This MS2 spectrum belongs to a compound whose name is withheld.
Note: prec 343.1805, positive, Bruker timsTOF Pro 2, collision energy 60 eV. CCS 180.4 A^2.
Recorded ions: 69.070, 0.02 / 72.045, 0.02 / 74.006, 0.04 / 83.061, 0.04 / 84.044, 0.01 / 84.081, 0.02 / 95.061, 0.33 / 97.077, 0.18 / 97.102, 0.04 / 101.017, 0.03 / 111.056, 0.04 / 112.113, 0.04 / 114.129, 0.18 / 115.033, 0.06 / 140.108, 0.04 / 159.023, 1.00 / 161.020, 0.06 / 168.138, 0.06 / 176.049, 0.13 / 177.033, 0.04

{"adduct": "[M+H]+", "formula": "C15H26N4O3S", "smiles": "CCC1CCCCN1C(=O)CCNS(=O)(=O)c1cn(C)c(C)n1", "name": "N-[3-(2-ethylpiperidin-1-yl)-3-oxopropyl]-1,2-dimethyl-1H-imidazole-4-sulfonamide"}
